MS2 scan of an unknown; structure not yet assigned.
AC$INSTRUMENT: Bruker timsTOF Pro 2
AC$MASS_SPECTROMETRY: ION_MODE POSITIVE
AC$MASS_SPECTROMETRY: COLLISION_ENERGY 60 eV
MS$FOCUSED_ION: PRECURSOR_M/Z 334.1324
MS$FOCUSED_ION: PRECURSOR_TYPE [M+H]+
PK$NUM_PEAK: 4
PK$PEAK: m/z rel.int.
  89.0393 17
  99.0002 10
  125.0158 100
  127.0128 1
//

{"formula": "C17H20ClN3O2", "smiles": "Cn1cc(C2CCN(C(=O)COCc3ccccc3Cl)C2)cn1"}
